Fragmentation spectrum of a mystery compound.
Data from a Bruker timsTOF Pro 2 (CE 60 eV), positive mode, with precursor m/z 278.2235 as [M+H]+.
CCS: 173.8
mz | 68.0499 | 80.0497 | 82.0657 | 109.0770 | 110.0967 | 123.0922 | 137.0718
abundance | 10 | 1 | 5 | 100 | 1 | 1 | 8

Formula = C16H27N3O
Groups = amide, pyrazole
Smiles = Cc1nn(CC(C)C)c(C)c1CC(=O)N(C)C1CCC1
